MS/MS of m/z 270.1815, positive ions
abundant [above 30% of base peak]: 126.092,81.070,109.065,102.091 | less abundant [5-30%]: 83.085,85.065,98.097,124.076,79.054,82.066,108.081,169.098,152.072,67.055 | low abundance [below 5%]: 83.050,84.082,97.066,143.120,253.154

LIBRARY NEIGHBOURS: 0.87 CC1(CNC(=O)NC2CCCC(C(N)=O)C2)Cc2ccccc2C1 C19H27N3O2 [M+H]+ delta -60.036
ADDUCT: [M+H]+
NEUTRAL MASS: 269.1739
FORMULA: C13H23N3O3
FRAGMENTS: 126.092 C7H12NO+, 109.065 C7H9O+, 81.070 C6H9+
GROUPS: amide, urea
NAME: 2-({[(oxolan-2-yl)methyl]carbamoyl}amino)cyclohexane-1-carboxamide
SMILES: NC(=O)C1CCCCC1NC(=O)NCC1CCCO1
INSTRUMENT: Bruker timsTOF Pro 2
COLLISION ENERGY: 40 eV
CCS: 159.3
